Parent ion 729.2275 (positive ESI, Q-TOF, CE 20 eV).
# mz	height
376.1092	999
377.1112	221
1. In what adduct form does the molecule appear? [2M+Na]+
2. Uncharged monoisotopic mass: 353.1187
3. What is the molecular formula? C16H17F2N3O4
